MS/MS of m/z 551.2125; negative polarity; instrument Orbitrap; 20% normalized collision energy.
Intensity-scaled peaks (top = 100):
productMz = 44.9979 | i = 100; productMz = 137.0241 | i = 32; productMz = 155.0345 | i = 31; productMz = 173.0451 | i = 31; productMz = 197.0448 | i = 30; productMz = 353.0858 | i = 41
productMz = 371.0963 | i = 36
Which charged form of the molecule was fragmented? [M+HCOO]-. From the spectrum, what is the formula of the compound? C26H34O10. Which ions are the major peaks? 44.9979 CHO2-. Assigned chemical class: Phenylpropanoids and polyketides > 2-arylbenzofuran flavonoids. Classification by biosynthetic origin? Shikimates and Phenylpropanoids > Lignans > Neolignans. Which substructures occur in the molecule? alcohol; methoxy; glycoside; benzene ring. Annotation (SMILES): COc1cc(C2Oc3c(OC)cc(CCCO)cc3C2CO)ccc1OC1OC(C)C(O)C(O)C1O. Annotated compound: Icariside E4. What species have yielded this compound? Acer truncatum, Acer saccharum.
